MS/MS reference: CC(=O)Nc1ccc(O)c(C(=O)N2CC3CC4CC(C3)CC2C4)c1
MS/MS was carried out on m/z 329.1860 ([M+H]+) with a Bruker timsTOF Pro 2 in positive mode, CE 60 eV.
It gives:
77.0389 56 C6H5+
79.0545 50 C6H7+
80.0497 44 C5H6N+
81.0703 20 C6H9+
91.0550 45
93.0707 59 C7H9+
107.0862 29 C8H11+
108.0452 86 C6H6NO+
135.1172 18 C10H15+
136.0402 45 C7H6NO2+
150.0562 21 C8H8NO2+
178.0508 100 C9H8NO3+
CCS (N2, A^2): 180.0
